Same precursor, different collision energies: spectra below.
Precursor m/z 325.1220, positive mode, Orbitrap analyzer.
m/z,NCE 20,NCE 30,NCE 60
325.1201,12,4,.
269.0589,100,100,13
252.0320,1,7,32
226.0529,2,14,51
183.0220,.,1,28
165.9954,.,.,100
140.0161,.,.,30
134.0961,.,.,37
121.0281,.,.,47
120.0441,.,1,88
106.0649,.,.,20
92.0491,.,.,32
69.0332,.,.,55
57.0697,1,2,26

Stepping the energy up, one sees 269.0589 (C11H13N2O4S+) lose its lead to 165.9954 (C7H4NO2S+).
State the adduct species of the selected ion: [M+H]+
Q: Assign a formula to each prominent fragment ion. 269.0589 C11H13N2O4S+, 252.0320 C11H10NO4S+, 226.0529 C10H12NO3S+, 183.0220 C7H7N2O2S+, 165.9954 C7H4NO2S+, 140.0161 C6H6NOS+, 134.0961 C9H12N+, 120.0441 C7H6NO+
Composition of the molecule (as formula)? C15H20N2O4S
Molecule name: N-(tert-butyl)-4-(4-methyl-1,1-dioxido-3-oxo-2-isothiazolidinyl)benzamide
Proposed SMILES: CC1CS(=O)(=O)N(c2ccc(C(=O)NC(C)(C)C)cc2)C1=O
